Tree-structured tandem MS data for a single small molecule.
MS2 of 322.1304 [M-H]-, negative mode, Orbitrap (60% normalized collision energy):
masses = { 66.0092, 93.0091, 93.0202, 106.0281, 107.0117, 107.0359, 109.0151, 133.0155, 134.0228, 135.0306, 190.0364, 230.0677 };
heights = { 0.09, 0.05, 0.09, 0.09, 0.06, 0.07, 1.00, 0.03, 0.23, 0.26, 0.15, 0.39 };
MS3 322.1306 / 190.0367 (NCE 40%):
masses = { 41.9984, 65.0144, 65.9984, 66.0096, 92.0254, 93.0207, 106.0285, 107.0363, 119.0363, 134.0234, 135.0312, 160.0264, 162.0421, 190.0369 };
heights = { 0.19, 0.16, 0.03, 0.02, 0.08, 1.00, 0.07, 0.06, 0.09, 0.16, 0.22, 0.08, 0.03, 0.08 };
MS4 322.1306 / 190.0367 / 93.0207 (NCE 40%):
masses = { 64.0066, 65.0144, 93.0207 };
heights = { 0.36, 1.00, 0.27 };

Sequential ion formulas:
C17H16N5O2-, minus C10H12 gives C7H4N5O2-
{"formula": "C17H17N5O2", "smiles": "O=C(c1cc(=O)n2[nH]cnc2n1)N1CCC(Cc2ccccc2)C1"}
